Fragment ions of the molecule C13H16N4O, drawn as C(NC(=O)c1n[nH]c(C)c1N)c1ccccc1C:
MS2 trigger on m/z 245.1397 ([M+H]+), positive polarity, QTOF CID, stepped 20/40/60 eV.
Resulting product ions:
**large** 105.0702
**medium** 77.0389 / 79.0544 / 103.0543
**small** 124.0509
